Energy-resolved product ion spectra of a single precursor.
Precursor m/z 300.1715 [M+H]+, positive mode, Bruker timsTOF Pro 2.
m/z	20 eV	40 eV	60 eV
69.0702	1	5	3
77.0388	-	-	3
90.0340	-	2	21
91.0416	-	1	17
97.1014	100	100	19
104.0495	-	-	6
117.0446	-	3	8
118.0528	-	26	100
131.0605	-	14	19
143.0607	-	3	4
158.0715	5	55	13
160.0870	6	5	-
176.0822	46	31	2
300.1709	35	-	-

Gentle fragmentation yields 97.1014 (C7H13+) as the main ion, while stronger fragmentation makes 118.0528 (C7H6N2+) the main ion.
Question: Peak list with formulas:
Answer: 176.0822 C9H10N3O+, 158.0715 C9H8N3+, 131.0605 C8H7N2+, 118.0528 C7H6N2+, 97.1014 C7H13+, 91.0416 C6H5N+, 90.0340 C6H4N+
Question: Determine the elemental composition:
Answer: C17H21N3O2
Question: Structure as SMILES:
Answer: n1oc(C2(CC)CCCC2)nc1-c1ccccc1NC(C)=O
